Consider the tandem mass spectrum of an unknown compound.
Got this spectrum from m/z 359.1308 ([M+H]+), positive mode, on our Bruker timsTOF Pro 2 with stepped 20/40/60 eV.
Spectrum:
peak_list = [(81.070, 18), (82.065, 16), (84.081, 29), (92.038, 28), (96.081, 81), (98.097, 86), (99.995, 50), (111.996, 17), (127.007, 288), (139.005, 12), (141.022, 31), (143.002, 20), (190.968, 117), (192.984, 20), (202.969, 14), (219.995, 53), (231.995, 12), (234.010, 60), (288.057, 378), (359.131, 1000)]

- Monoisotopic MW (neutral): 358.1230
- Give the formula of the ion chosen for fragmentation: C15H24ClN4O2S+
- Annotate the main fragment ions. 288.057 C11H15ClN3O2S+; 190.968 C5H4ClN2O2S+; 98.097 C6H12N+
- m/z 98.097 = C6H12N+
- Which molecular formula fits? C15H23ClN4O2S
- From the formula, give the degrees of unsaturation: 6
- Connectivity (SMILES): Nc1ncc(Cl)cc1S(=O)(=O)N1CCCCC(N2CCCC2)C1
